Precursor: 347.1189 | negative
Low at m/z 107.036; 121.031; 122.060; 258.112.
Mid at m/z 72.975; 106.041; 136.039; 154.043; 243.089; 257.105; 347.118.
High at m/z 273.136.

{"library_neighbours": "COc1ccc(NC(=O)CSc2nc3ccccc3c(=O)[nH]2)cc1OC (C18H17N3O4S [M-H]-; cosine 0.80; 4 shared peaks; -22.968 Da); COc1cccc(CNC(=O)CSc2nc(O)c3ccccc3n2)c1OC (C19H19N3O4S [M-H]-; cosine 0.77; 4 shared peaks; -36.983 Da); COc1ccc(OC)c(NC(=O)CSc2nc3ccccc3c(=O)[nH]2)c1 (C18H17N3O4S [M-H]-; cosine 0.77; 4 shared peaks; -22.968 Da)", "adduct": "[M-H]-", "neutral_mass": "348.1256", "candidate_formulas": "C9H26ClN6O2PS (-0.7 ppm), C16H20N4O3S (+1.6 ppm), C12H25FO8S (+2.2 ppm), C13H18F2N4O5 (+4.7 ppm), C12H16N10OS (+9.3 ppm); 87 CHNOPSFCl formulas within 10 ppm", "formula": "C16H20N4O3S", "precursor_ion": "C16H19N4O3S-", "fragments": "154.043 C6H8N3S-, 122.060 C7H8NO-, 121.031 C7H5O2-, 106.041 C5H4N3-, 72.975 C2HOS-", "groups": "amide; methoxy; thioether; benzene ring; pyrimidine", "smiles": "COc1ccc(CNC(=O)CSc2nc(C)cc(N)n2)cc1OC", "instrument": "Bruker timsTOF Pro 2", "collision_energy": "20/40/60 eV combined", "ccs": "177.3"}
